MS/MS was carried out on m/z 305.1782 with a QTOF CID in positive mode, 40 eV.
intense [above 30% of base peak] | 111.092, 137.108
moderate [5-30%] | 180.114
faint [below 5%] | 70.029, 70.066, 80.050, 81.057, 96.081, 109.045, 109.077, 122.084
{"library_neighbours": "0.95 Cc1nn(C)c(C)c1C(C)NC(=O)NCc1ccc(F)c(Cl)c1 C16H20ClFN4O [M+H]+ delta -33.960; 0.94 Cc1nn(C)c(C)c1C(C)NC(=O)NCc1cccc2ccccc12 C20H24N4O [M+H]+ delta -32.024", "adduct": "[M+H]+", "neutral_mass": "304.1699", "formula": "C16H21FN4O", "smiles": "Cc1nn(C)c(C)c1C(C)NC(=O)NCc1cccc(F)c1", "name": "1-[(3-fluorophenyl)methyl]-3-[1-(1,3,5-trimethyl-1H-pyrazol-4-yl)ethyl]urea"}
